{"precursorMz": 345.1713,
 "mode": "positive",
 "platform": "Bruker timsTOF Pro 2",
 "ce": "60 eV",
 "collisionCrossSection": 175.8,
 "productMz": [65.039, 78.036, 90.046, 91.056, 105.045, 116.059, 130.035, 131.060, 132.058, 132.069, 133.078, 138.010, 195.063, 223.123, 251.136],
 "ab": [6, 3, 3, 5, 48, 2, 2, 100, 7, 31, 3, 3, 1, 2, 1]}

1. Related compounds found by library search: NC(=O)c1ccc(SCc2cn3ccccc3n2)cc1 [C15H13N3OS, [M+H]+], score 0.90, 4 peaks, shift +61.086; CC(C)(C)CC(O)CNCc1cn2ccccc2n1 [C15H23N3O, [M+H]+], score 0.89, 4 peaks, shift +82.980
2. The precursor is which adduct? [M+H]+
3. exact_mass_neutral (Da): 344.1637
4. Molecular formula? C21H20N4O
5. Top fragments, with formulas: 133.078 C8H9N2+; 132.069 C8H8N2+; 131.060 C8H7N2+; 105.045 C6H5N2+; 91.056 C7H7+; 65.039 C5H5+
6. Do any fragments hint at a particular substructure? 91.056 = benzyl/tropylium
7. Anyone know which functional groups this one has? secondary amine, benzene ring, pyridine, imidazole
8. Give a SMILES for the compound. c1cncc(CNCc2ccc(OCc3cn4ccccc4n3)cc2)c1
